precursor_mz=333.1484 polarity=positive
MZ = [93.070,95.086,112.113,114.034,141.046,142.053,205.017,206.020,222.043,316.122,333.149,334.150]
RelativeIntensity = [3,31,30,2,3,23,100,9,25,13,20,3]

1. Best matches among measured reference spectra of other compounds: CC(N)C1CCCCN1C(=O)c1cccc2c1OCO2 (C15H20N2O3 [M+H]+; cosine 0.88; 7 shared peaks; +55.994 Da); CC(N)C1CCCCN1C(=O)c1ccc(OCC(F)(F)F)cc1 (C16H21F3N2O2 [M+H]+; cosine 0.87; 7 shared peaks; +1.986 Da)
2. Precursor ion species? [M+H]+
3. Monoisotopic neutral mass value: 332.1404
4. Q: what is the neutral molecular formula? C17H21ClN4O
5. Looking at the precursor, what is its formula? C17H22ClN4O+
6. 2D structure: NCC1CCC(NC(=O)c2ccn(-c3ccc(Cl)cc3)n2)CC1
7. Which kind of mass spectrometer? Bruker timsTOF Pro 2
8. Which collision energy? stepped 20/40/60 eV
9. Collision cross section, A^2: 188.6
